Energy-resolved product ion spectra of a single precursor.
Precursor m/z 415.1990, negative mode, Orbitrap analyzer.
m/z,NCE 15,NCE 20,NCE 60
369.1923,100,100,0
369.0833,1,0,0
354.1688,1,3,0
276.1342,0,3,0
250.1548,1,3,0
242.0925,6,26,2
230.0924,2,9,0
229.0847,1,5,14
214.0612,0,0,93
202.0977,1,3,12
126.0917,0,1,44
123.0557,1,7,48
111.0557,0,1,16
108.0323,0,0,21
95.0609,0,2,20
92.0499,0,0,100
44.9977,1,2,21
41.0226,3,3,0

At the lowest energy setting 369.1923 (C20H25N4O3-) is the base peak; at the highest, 92.0499 (C6H6N-) is.
Ionized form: [M+HCOO]-. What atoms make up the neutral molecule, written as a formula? C20H26N4O3. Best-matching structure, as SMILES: N(C(=O)CNC(=O)C1CCCCC1)c1c(C)n(C)n(-c2ccccc2)c1=O.
